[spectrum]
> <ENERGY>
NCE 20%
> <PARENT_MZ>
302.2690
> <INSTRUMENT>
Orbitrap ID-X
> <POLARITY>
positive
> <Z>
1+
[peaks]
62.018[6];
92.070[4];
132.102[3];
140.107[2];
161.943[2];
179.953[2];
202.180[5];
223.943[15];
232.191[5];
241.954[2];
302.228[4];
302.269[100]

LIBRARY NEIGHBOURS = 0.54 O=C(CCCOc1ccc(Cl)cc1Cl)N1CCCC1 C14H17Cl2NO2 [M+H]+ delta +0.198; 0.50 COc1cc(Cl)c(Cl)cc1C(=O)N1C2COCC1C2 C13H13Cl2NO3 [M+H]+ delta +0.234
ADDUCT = [M+H]+
FORMULA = C17H35NO3
SMILES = CCC(C)(C)OCC(O)CN1C(C)(C)CC(O)CC1(C)C
